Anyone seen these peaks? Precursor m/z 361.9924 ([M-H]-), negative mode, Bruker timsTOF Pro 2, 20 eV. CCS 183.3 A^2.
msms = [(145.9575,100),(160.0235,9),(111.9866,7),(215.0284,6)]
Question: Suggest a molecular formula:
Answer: C16H11Cl2N3OS
Question: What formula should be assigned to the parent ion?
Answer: C16H10Cl2N3OS-
Question: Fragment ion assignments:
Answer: 215.0284 C11H7N2OS-, 160.0235 C9H6NS-, 145.9575 C5H2Cl2N-
Question: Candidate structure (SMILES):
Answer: O=C(NCc1cnc(-c2ccccc2)s1)c1c(Cl)cncc1Cl
